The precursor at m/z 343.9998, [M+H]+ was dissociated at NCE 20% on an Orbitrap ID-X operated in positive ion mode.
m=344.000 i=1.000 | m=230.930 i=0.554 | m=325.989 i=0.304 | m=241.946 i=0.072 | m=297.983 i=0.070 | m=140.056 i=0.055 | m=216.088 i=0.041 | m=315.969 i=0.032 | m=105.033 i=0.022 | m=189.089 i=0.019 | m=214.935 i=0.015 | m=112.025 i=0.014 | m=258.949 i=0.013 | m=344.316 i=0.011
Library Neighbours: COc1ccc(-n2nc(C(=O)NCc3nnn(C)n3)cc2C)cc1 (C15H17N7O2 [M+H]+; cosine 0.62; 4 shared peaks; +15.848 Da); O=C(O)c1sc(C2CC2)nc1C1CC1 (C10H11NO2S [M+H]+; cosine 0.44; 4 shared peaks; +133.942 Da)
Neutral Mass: 342.9930
Formula: C10H10IN5O
Groups: amide, benzene ring
Smiles: N(C(=O)c1ccccc1I)c1nnn(CC)n1
